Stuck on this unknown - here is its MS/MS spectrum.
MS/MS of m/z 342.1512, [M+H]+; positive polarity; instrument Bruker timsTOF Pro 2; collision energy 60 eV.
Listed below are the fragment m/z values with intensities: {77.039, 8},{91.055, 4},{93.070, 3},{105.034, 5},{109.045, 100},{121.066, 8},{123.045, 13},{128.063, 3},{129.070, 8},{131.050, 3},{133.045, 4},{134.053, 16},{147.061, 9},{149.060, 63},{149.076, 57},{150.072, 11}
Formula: C20H20FNO3
Groups: amide; benzene ring; aryl fluoride
Smiles: O=C(Cc1ccc2c(c1)OCCO2)NC1CCCc2cc(F)ccc21
